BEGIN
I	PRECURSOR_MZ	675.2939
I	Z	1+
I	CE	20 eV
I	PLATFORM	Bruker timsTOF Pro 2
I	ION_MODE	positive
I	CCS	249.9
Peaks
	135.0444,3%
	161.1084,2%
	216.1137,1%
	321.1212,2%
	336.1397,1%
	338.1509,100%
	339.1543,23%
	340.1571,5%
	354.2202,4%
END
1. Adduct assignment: [2M+H]+
2. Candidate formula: C19H19N3O3
3. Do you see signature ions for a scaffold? 135.0444 = methylenedioxybenzyl or methoxybenzoyl
4. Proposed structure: O=C(NCCc1c[nH]c2ccccc12)NCc1ccc2c(c1)OCO2
